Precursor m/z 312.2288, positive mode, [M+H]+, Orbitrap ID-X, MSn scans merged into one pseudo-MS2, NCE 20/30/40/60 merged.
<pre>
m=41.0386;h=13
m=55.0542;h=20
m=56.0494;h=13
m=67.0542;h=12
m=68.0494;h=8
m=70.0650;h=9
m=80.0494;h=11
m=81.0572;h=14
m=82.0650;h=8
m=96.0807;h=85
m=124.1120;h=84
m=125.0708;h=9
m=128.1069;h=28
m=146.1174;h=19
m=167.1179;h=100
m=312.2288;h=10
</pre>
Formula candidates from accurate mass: C16H29N3O3 (+2.0 ppm), C14H31F2N3S (+2.7 ppm), C11H30ClN7O (+4.8 ppm); 5 CHNOPSFCl formulas within 5 ppm. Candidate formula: C16H29N3O3. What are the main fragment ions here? 167.1179 C9H15N2O+; 146.1174 C7H16NO2+; 128.1069 C7H14NO+; 124.1120 C8H14N+; 96.0807 C6H10N+; 81.0572 C5H7N+; 56.0494 C3H6N+; 55.0542 C4H7+. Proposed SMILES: COCC1(O)CCN(C(=O)NC2CCN(C3CC3)CC2)CC1.
